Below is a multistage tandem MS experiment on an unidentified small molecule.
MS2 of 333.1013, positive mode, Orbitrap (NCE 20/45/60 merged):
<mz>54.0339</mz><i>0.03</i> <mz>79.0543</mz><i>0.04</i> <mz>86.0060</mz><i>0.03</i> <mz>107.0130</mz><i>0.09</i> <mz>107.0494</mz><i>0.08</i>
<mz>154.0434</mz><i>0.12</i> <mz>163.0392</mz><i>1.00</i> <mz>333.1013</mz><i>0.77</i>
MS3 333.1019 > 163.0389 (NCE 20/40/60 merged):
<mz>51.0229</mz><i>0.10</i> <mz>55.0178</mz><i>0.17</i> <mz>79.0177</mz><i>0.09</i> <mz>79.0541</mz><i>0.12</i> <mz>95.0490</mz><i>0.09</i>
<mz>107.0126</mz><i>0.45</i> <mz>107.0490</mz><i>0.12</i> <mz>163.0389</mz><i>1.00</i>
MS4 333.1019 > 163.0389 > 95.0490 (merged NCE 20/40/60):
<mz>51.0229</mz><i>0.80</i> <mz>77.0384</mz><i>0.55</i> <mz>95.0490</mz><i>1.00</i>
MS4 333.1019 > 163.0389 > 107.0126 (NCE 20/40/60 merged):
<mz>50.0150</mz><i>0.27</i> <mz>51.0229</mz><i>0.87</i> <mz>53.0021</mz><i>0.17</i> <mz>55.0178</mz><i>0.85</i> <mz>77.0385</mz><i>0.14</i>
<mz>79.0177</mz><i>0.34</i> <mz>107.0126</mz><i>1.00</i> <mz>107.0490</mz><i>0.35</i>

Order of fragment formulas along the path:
C15H17N4O3S+ -(C6H10N4S)-> C9H7O3+ -(C3O2)-> C6H7O+
C15H17N4O3S+ -(C6H10N4S)-> C9H7O3+ -(C3H4O)-> C6H3O2+
Q: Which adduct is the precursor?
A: [M+H]+
Q: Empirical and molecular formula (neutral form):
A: C15H16N4O3S
Q: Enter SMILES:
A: Cc1nnc(N2CC(NC(=O)c3cccc4c3OCCO4)C2)s1
